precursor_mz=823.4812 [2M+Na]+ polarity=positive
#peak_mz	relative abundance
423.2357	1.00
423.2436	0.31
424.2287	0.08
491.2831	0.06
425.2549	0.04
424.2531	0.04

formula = C22H32N4O3
precursor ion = C44H64N8NaO6+
rdbe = 9
instrument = Bruker timsTOF Pro 2
collision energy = 40 eV
